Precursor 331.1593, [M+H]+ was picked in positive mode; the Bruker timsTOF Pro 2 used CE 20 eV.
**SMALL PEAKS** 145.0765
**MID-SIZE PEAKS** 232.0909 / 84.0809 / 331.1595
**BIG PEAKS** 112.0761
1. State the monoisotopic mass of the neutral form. 330.1514
2. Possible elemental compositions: C17H22N4OS (+1.8 ppm), C15H29Cl2FO2 (-2.5 ppm), C21H24ClF (-9.2 ppm); 46 CHNOPSFCl formulas within 10 ppm
3. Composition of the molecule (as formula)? C17H22N4OS
4. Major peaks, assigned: 232.0909 C12H14N3S+; 112.0761 C6H10NO+; 84.0809 C5H10N+
5. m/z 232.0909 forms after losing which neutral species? C5H9NO
6. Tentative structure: CCn1c(SCN2CCCCC2=O)nnc1-c1ccccc1C
